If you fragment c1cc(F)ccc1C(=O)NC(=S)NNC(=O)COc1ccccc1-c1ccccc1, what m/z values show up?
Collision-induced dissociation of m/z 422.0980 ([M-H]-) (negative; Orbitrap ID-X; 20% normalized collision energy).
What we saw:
strong (>30%): 57.975 169.065
medium (5-30%): 41.998 72.986 138.035 153.046 163.030 195.002 204.010 205.012 209.059 252.023 283.053 388.108
